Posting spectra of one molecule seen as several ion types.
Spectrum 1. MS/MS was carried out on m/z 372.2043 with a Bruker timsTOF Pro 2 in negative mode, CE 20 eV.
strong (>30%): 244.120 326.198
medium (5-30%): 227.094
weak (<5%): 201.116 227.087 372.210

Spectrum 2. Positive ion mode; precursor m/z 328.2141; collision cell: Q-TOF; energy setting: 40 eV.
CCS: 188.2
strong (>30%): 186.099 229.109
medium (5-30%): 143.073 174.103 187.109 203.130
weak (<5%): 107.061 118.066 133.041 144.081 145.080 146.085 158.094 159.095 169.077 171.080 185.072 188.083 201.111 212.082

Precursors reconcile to 327.2061 from 372.2043 as [M+HCOO]-; 327.2068 from 328.2141 as [M+H]+.
{"formula": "C18H25N5O", "fragments": "from the [M+HCOO]- precursor, 326.198 C18H24N5O-, 244.120 C12H14N5O-, 227.094 C12H11N4O-", "smiles": "C=CCC(CC)NC(=O)NCc1ccc(-n2nc(C)cc2C)nc1", "name": "1-{[6-(3,5-dimethyl-1H-pyrazol-1-yl)pyridin-3-yl]methyl}-3-(hex-5-en-3-yl)urea"}
